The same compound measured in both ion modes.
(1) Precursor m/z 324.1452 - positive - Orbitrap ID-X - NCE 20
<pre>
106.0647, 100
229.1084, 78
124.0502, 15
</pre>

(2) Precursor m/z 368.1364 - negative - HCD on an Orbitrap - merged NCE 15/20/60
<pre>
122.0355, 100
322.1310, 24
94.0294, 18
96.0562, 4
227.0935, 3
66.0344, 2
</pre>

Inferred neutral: 323.1379 from 324.1452 as [M+H]+, 323.1382 from 368.1364 as [M+HCOO]-
formula	C17H17N5O2
fragments	from the [M+H]+ precursor, 229.1084 C12H13N4O+; 124.0502 C5H6N3O+; 106.0647 C7H8N+
smiles	Cc1cn[nH]c1NC(=O)Nc1ccc(Cn2ccccc2=O)cc1
